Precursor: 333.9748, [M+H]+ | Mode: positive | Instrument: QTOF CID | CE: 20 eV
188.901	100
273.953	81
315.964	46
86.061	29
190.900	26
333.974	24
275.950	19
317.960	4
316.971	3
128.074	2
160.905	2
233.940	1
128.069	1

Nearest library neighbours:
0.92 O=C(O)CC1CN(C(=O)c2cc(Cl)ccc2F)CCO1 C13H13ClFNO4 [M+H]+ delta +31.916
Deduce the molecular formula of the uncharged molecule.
C11H12BrNO4S
What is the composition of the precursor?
C11H13BrNO4S+
Peak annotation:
315.964 C11H11BrNO3S+; 273.953 C9H9BrNO2S+; 188.901 C5H2BrOS+
Annotation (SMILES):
O=C(O)CC1COCCN1C(=O)c1csc(Br)c1
Compound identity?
2-[4-(5-bromothiophene-3-carbonyl)morpholin-3-yl]acetic acid
